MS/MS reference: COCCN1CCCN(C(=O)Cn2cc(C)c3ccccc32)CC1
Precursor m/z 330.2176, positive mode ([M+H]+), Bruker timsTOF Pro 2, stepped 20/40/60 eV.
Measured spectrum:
330.218	57	C19H28N3O2+
298.192	5	C18H24N3O+
255.150	2	C16H19N2O+
229.133	2	C14H17N2O+
170.097	3
159.150	2	C8H19N2O+
146.097	12	C10H12N+
144.082	100	C10H10N+
143.074	9	C10H9N+
128.052	4	C9H6N+
127.055	3	C10H7+
117.071	2
115.055	4	C9H7+
91.055	2
